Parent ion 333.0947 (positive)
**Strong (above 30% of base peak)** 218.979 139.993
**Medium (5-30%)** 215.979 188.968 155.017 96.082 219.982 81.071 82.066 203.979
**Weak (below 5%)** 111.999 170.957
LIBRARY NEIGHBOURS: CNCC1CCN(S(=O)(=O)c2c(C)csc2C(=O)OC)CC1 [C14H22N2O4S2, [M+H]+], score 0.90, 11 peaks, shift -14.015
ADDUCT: [M+H]+
CANDIDATE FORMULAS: C13H20N2O4S2 (+2.9 ppm), C14H21O5PS (+8.1 ppm), C18H18Cl2N2 (+8.2 ppm); 86 CHNOPSFCl formulas within 10 ppm
FORMULA: C13H20N2O4S2
SMILES: COC(=O)c1scc(C)c1S(=O)(=O)N1CCC(CN)CC1
INSTRUMENT: Bruker timsTOF Pro 2
COLLISION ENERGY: 40 eV
CCS: 170.3
